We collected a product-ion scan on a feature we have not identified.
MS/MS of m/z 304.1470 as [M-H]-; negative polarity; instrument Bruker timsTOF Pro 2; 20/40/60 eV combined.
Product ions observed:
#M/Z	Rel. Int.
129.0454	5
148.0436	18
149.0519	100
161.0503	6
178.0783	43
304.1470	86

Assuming [M-H]-, what neutral mass results? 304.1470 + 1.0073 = 305.1543 Da.
Of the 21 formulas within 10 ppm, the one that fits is C16H20FN3O2 (+1.1 ppm, RDBE 8).
With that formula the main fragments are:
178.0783 C9H9FN3-, loss of C7H10O2
161.0503 C9H6FN2-, loss of C7H13NO2
149.0519 C8H6FN2-, loss of C8H13NO2
148.0436 C8H5FN2-, loss of C8H14NO2
129.0454 C8H5N2-, loss of C8H14FNO2
Identified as N-[2-(5-fluoro-1H-1,3-benzodiazol-2-yl)ethyl]-2-methyloxane-3-carboxamide (C16H20FN3O2); SMILES: CC1OCCCC1C(=O)NCCc1nc2cc(F)ccc2[nH]1
